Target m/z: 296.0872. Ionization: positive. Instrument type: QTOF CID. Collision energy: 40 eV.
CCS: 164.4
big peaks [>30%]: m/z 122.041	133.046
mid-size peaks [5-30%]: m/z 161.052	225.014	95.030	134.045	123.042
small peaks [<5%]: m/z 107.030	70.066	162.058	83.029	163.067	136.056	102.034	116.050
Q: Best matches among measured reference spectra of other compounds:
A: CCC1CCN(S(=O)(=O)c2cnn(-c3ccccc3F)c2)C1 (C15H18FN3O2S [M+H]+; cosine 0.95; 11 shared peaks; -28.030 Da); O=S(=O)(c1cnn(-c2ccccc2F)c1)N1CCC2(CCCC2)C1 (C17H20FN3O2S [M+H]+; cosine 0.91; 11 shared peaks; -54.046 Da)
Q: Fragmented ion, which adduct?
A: [M+H]+
Q: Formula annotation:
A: C13H14FN3O2S
Q: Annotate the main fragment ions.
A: 225.014 C9H6FN2O2S+, 161.052 C9H6FN2+, 95.030 C6H4F+, 70.066 C4H8N+
Q: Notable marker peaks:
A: 70.066 = pyrrolinium (proline/pyrrolidine immonium)
Q: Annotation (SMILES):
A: O=S(=O)(c1cnn(-c2ccccc2F)c1)N1CCCC1
